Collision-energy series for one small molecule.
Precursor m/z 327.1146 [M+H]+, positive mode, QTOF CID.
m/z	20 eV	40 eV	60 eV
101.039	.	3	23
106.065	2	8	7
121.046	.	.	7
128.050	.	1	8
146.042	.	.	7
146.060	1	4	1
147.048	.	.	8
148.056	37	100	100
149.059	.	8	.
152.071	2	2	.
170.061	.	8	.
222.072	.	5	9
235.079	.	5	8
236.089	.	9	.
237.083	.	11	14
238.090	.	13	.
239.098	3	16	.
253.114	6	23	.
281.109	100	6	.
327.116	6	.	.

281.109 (C17H14FN2O+) dominates at low energy and 148.056 (C9H7FN+) at high energy.
Key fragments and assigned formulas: 281.109 C17H14FN2O+; 253.114 C16H14FN2+; 239.098 C15H12FN2+; 237.083 C15H10FN2+; 148.056 C9H7FN+
Molecular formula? C18H15FN2O3
Inferred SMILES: O=C(O)Cc1cccc(NC(=O)Cc2c[nH]c3ccc(F)cc23)c1
What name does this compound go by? 2-{3-[2-(5-fluoro-1H-indol-3-yl)acetamido]phenyl}acetic acid
